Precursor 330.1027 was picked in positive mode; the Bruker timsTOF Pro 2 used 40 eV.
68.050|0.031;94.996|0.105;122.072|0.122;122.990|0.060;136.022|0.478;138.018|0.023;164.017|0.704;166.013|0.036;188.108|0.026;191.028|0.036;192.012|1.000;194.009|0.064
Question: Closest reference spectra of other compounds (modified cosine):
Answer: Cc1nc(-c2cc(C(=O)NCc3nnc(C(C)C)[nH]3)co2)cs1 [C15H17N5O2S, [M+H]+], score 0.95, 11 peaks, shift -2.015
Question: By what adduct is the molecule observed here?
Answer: [M+H]+
Question: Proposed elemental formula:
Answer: C15H15N5O2S
Question: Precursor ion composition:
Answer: C15H16N5O2S+
Question: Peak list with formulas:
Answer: 192.012 C9H6NO2S+; 191.028 C9H7N2OS+; 164.017 C8H6NOS+; 136.022 C7H6NS+; 122.072 C6H8N3+
Question: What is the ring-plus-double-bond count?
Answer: 11
Question: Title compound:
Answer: N-[(3-cyclopropyl-1H-1,2,4-triazol-5-yl)methyl]-5-(2-methyl-1,3-thiazol-4-yl)furan-3-carboxamide
Question: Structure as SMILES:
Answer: Cc1nc(-c2cc(C(=O)NCc3nc(C4CC4)n[nH]3)co2)cs1
